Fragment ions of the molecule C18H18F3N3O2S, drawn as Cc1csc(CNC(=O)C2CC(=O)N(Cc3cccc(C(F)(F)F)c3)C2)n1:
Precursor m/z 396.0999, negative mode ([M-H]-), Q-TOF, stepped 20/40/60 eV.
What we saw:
[98.008 527, 153.012 40 = C6H5N2OS-, 209.039 836 = C9H9N2O2S-, 221.038 23 = C10H9N2O2S-, 256.059 38 = C12H9F3NO2-, 268.058 24, 270.075 31 = C13H11F3NO2-, 396.100 999 = C18H17F3N3O2S-]
Ion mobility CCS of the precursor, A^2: 193.2
